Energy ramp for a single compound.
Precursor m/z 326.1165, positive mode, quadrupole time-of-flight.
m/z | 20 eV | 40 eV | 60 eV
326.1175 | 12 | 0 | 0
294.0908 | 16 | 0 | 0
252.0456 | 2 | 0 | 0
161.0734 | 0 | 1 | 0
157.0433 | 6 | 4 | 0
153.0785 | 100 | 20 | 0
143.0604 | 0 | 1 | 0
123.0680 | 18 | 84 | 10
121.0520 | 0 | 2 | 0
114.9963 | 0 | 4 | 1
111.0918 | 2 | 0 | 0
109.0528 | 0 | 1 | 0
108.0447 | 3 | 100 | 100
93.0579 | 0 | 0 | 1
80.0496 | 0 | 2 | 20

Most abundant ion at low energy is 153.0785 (C8H11NO2+); at high energy it is 108.0447 (C6H6NO+).
Q: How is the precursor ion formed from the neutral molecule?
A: [M+H]+
Q: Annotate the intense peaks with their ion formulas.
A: 294.0908 C13H16N3O3S+; 153.0785 C8H11NO2+; 123.0680 C7H9NO+; 108.0447 C6H6NO+; 80.0496 C5H6N+
Q: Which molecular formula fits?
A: C14H19N3O4S
Q: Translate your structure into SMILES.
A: COCOc1ccc(NS(=O)(=O)c2cn(C(C)C)cn2)cc1
